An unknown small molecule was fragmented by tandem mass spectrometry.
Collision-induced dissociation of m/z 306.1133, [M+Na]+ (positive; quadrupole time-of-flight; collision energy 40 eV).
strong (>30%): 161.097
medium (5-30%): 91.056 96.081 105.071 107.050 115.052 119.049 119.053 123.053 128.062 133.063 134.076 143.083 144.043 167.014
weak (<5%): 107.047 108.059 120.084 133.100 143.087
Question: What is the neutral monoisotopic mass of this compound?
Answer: 283.1242
Question: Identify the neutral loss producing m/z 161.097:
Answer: C3H8NNaO2S
Question: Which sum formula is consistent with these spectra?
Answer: C14H21NO3S
Question: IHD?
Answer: 5
Question: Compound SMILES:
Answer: CC1(C)CC(NS(=O)(=O)CCC)c2ccccc2O1
Question: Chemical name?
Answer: N-(2,2-dimethyl-3,4-dihydro-2H-1-benzopyran-4-yl)propane-1-sulfonamide
